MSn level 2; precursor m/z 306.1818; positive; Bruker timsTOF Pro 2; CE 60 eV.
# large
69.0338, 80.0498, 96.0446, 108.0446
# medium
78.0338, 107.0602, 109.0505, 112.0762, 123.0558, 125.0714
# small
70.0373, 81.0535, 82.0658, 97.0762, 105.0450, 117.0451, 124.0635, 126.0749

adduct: [M+H]+
formula: C16H23N3O3
smiles: CCCOc1cc(CNC(=O)C2CC(C)CC(=O)N2)ccn1
